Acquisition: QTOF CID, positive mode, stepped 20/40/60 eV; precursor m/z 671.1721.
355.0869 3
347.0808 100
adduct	[2M+Na]+
formula	C18H13FN2O3
precursor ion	C36H26F2N4NaO6+
